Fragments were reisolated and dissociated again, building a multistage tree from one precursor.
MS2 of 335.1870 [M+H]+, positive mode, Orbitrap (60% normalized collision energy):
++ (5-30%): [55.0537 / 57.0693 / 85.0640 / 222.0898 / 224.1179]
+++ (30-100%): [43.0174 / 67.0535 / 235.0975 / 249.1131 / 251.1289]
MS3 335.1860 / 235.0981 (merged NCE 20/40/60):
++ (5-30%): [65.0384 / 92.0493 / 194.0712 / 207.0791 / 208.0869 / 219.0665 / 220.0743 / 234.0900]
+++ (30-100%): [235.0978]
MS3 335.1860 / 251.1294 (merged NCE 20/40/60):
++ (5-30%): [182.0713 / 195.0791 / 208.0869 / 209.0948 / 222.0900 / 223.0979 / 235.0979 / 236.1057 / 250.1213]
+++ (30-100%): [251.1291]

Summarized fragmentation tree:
C20H23N4O+, minus C6H12O gives C14H11N4+
C20H23N4O+, minus C5H8O gives C15H15N4+
- Formula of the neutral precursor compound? C20H22N4O
- Deduced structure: CCc1c(C)c(C#N)c2nc3ccccc3n2c1NCC1CCCO1
